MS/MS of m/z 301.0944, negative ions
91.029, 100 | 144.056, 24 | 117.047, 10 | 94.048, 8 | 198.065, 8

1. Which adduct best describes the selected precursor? [M-H]-
2. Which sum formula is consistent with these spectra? C14H14N4O4
3. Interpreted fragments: 144.056 C8H6N3-, 117.047 C7H5N2-, 91.029 C5H3N2-
4. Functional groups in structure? carboxylic acid, amide, pyridine, pyrazole
5. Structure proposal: O=C(NC1CCOC1C(=O)O)c1cccc(-n2cccn2)n1
6. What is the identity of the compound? rac-(2R,3S)-3-[6-(1H-pyrazol-1-yl)pyridine-2-amido]oxolane-2-carboxylic acid
7. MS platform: Bruker timsTOF Pro 2
8. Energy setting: 60 eV
9. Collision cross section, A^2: 170.8
